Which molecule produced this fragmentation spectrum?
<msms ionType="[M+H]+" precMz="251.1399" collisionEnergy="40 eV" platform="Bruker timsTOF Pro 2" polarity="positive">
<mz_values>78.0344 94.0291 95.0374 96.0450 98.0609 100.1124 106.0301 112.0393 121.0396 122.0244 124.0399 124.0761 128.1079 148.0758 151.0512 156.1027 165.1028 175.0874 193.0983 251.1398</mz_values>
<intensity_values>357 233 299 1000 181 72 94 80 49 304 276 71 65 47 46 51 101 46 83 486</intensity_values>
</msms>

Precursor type [M+H]+; M(neutral) = 251.1399 - 1.0073 = 250.1326 Da.
Mass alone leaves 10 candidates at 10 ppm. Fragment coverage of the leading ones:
C10H19FN2O4 -1.0 ppm, 13%
C13H18N2O3 +3.5 ppm, 100%
C11H15FN6 -6.4 ppm, 28%
C8H19ClN6O +6.9 ppm, 46%
C7H19N6O2P +7.6 ppm, 62%
Fragment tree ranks C13H18N2O3 first (+3.5 ppm, RDBE 6).
Fragment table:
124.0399 C6H6NO2+, loss of C7H13NO
122.0244 C6H4NO2+, loss of C7H15NO
98.0609 C5H8NO+, loss of C8H11NO2
96.0450 C5H6NO+, loss of C8H13NO2
95.0374 C5H5NO+, loss of C8H14NO2
94.0291 C5H4NO+, loss of C8H15NO2
78.0344 C5H4N+, loss of C8H15NO3
Product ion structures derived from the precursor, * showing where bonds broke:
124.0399 *C(=O)c1cc[nH]c(=O)c1
122.0244 *C(=O)c1cc[nH]c(=O)c1
96.0450 *c1cc[nH]c(=O)c1
95.0374 *c1cc[nH]c(=O)c1
The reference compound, CC1COC(C)(C)CN1C(=O)c1cc[nH]c(=O)c1, has the formula C13H18N2O3.
